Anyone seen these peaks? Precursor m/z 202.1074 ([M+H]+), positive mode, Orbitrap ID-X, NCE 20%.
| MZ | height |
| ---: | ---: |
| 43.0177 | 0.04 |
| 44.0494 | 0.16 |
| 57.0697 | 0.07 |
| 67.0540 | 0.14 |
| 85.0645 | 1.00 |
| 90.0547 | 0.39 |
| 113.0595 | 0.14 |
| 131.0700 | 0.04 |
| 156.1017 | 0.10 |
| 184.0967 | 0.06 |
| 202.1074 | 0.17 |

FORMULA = C9H15NO4
SMILES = CC(NC(=O)C1CCOCC1)C(=O)O
NAME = 2-(oxan-4-ylformamido)propanoic acid
